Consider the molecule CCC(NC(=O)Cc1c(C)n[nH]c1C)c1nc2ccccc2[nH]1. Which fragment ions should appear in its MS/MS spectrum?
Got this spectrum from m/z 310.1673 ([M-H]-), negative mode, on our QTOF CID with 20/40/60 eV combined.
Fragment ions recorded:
+++ > 30 %: 174.104 [C10H12N3-]
++ 5–30 %: 117.046 [C7H5N2-] 143.062 [C9H7N2-] 157.077 [C10H9N2-] 310.168 [C17H20N5O-]
